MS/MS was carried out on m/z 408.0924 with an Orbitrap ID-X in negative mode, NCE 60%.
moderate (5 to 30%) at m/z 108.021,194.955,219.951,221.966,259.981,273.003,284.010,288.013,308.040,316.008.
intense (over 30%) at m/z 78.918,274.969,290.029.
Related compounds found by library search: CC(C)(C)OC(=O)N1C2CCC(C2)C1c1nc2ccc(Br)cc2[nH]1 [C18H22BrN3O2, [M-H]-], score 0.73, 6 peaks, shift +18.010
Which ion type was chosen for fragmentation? [M-H]-
Give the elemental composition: C18H24BrN3O3
Top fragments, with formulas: 316.008 C14H11BrN3O-, 308.040 C13H15BrN3O-, 290.029 C13H13BrN3-, 288.013 C13H11BrN3-, 273.003 C13H10BrN2-, 221.966 C8H5BrN3-, 219.951 C8H3BrN3-, 78.918 Br-
Translate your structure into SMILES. CC(C)(C)OC(=O)N1C2CCC(C2)C1C(=O)Nc1ccc(Br)cc1N
